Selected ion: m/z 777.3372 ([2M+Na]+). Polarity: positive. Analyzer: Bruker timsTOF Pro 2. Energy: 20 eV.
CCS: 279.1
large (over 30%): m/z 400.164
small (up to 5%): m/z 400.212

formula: C22H23N3O3
fragments: 400.164 C22H23N3NaO3+
